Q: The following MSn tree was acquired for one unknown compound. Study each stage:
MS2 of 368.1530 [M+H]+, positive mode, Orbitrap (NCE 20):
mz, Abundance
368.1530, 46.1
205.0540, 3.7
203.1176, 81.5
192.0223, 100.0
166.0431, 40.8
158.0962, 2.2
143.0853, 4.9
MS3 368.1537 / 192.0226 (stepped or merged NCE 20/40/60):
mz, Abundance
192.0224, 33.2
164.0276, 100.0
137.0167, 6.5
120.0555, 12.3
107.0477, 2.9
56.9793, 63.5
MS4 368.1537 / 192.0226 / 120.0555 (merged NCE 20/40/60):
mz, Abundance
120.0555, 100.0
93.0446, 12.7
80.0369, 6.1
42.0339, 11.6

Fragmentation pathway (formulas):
C19H22N5OS+, minus C11H16N2 gives C8H6N3OS+
1. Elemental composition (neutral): C19H21N5OS
2. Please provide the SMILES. C(=O)(c1cnc(-c2cnn(C)c2)s1)N1CC(CN)C(c2ccccc2)C1
